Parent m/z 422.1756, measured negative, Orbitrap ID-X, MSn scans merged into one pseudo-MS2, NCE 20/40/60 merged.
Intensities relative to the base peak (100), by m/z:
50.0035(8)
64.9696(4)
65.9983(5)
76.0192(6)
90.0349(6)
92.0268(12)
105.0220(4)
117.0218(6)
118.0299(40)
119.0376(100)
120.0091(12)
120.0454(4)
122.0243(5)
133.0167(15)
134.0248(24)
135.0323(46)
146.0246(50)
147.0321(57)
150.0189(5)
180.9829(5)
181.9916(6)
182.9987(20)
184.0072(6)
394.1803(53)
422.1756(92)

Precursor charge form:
[M-H]-
Based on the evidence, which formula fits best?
C20H29N3O5S
Peak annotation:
394.1803 C19H28N3O4S-, 147.0321 C8H5NO2-, 119.0376 C7H5NO-
Neutral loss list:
CO (carbon monoxide) to 394.1803
SMILES:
CCCN(CCC)C(=O)C1CCN(S(=O)(=O)c2ccc3c(c2)NC(=O)CO3)CC1
